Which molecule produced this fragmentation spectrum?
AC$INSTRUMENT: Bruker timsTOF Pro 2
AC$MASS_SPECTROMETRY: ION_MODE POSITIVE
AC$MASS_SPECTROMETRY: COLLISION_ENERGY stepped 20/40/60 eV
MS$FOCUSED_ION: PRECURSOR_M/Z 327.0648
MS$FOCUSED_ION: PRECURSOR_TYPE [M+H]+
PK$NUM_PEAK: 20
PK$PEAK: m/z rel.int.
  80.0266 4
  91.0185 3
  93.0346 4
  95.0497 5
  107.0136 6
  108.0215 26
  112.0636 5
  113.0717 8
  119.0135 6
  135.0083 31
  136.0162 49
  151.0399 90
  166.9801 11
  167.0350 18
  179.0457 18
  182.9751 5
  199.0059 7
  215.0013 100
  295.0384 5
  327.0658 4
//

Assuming [M+H]+, what neutral mass results? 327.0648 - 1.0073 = 326.0575 Da.
Accurate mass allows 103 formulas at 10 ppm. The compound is C13H14N2O6S (+0.8 ppm, 8 rings plus double bonds).
Formulas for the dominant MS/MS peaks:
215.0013 C8H7O5S+, loss of C5H8N2O
199.0059 C8H7O4S+, loss of C5H8N2O2
166.9801 C7H3O3S+, loss of C6H12N2O3
151.0399 C8H7O3+, loss of C5H8N2O3S
135.0083 C7H3O3+, loss of C6H12N2O3S
119.0135 C7H3O2+, loss of C6H12N2O4S
113.0717 C5H9N2O+, loss of C8H6O5S
108.0215 C6H4O2+, loss of C7H11N2O4S
107.0136 C6H3O2+, loss of C7H12N2O4S
The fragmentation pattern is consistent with c1(O)ccc(S(=O)(=O)Nc2c(C)noc2C)cc1C(=O)OC, formula C13H14N2O6S.
